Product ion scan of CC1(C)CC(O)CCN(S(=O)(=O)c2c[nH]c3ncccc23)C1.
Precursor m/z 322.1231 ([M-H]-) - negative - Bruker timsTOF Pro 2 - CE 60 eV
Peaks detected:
[(116.0380,100) "C7H4N2-"|(115.0303,36) "C7H3N2-"|(132.0331,20)]
CCS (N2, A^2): 173.5
